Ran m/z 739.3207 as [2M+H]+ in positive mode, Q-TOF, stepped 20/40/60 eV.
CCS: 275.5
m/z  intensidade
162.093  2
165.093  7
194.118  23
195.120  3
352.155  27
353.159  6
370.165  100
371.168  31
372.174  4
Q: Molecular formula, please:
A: C21H23NO5
Q: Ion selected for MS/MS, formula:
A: C42H47N2O10+
Q: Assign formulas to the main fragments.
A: 370.165 C21H24NO5+, 352.155 C21H22NO4+, 194.118 C11H16NO2+, 165.093 C10H13O2+
Q: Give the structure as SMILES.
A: COc1cc2c(cc1OC)CN(C(=O)CCc1ccc(C(=O)O)cc1)CC2
